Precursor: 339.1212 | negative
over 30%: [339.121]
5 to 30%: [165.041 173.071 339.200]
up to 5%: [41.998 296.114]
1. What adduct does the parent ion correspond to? [M-H]-
2. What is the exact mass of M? 340.1284
3. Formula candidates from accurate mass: C16H16N6O3 (+0.3 ppm), C9H22ClN8O2P (-2.1 ppm), C11H19F3N6OS (-2.5 ppm), C21H18F2O2 (+2.9 ppm); 36 CHNOPSFCl formulas within 5 ppm
4. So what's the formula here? C16H16N6O3
5. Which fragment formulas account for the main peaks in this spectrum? 173.071 C10H9N2O-, 165.041 C6H5N4O2-
6. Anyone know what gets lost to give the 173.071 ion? C6H6N4O2
7. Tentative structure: COc1cccc(-c2cc(C(=O)Nc3cnn(CC(N)=O)c3)[nH]n2)c1
8. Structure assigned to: N-[1-(carbamoylmethyl)-1H-pyrazol-4-yl]-3-(3-methoxyphenyl)-1H-pyrazole-5-carboxamide
9. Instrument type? Orbitrap ID-X
10. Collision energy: NCE 20
